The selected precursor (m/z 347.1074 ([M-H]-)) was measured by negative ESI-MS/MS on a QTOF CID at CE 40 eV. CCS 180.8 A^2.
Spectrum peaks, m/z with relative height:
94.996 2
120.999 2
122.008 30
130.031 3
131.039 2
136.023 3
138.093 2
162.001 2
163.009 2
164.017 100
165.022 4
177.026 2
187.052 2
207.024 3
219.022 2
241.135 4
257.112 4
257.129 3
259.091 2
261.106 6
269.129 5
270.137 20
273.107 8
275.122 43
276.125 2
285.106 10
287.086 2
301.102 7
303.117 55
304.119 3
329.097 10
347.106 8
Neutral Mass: 348.1144
Precursor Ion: C17H19N2O4S-
Fragments: 329.097 C17H17N2O3S-; 303.117 C16H19N2O2S-; 285.106 C16H17N2OS-; 275.122 C15H19N2OS-; 273.107 C15H17N2OS-; 270.137 C16H18N2O2-; 164.017 C8H6NOS-; 122.008 C6H4NS-
Neutral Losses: H2O (water) to 329.097, CO2 (carbon dioxide) to 303.117
Formula: C17H20N2O4S
Rdbe: 9
Groups: carboxylic acid; amide; lactam; thioether; benzene ring; piperidine
Smiles: O=C(O)CCC1CCCCN1C(=O)c1ccc2c(c1)NC(=O)CS2
